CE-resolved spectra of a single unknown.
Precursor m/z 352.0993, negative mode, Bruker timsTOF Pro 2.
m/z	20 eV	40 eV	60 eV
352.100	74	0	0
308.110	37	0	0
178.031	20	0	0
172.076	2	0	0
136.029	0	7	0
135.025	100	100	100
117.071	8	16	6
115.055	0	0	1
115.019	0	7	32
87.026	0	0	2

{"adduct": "[M-H]-", "formula": "C20H16FNO4", "smiles": "O=C(O)C1CN(C(=O)c2cc3cccc(F)c3o2)CC1c1ccccc1", "name": "(3S,4R)-1-(7-fluoro-1-benzofuran-2-carbonyl)-4-phenylpyrrolidine-3-carboxylic acid"}
